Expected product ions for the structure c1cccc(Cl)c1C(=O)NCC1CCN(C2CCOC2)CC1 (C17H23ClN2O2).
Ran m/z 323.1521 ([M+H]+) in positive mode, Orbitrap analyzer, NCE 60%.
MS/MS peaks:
{138.9942, 1000} {98.0960, 320} {168.1382, 281} {71.0487, 96} {140.1068, 88} {43.0540, 27} {295.1218, 22}
